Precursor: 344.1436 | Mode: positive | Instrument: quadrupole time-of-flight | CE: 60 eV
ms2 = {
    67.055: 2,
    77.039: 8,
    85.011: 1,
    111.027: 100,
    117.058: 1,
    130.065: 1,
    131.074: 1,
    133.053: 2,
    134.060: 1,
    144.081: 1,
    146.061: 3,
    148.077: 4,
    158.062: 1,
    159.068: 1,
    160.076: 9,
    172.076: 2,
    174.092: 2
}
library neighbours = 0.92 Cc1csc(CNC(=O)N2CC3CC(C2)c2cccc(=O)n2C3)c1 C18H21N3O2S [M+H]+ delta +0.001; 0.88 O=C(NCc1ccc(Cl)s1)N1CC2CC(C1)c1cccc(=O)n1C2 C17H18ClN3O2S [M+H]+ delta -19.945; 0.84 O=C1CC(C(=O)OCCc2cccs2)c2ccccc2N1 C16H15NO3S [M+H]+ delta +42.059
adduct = [M+H]+
formula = C18H21N3O2S
smiles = Cc1cscc1CNC(=O)N1CC2CC(C1)c1cccc(=O)n1C2
